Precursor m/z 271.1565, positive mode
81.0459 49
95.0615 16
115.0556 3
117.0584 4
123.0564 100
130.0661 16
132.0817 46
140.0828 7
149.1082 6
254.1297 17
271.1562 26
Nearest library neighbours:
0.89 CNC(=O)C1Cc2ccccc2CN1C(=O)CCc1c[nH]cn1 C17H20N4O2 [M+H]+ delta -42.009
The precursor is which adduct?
[M+H]+
Top-ranked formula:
C15H18N4O
Precursor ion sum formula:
C15H19N4O+
Formula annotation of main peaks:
132.0817 C9H10N+, 123.0564 C6H7N2O+, 81.0459 C4H5N2+
Substructures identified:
amide; primary amine; benzene ring; imidazole
Any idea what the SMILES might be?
c1ccc2c(c1)CN(C(=O)CCc1ncc[nH]1)CC2N
Name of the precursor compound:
1-(4-amino-1,2,3,4-tetrahydroisoquinolin-2-yl)-3-(1H-imidazol-2-yl)propan-1-one
Which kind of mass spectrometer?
Bruker timsTOF Pro 2
Collision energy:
20/40/60 eV combined
